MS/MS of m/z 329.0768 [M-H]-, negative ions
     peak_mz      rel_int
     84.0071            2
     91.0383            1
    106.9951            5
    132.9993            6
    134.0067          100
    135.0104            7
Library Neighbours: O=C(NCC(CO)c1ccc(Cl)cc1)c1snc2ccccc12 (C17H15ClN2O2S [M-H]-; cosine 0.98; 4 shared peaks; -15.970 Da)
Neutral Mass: 330.0838
Formula: C17H15FN2O2S
Fragments: 134.0067 C7H4NS-, 132.9993 C7H3NS-
Smiles: O=C(NC(CO)Cc1ccc(F)cc1)c1snc2ccccc12
Name: N-[1-(4-fluorophenyl)-3-hydroxypropan-2-yl]-2,1-benzothiazole-3-carboxamide
Instrument: Bruker timsTOF Pro 2
Collision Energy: 60 eV
Ccs: 196.2
